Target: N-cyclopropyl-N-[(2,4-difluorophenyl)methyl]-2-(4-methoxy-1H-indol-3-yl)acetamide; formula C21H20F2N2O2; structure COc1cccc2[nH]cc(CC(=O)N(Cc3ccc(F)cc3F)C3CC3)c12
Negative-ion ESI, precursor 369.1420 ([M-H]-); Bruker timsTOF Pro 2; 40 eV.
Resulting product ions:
93.015 : 4
113.021 : 10
131.038 : 25
132.046 : 91
144.046 : 36
145.053 : 5
158.062 : 16
162.072 : 6
171.033 : 49
184.076 : 10
200.072 : 16
209.072 : 6
227.084 : 100
236.053 : 4
250.067 : 10
278.064 : 4
CCS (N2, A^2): 181.0
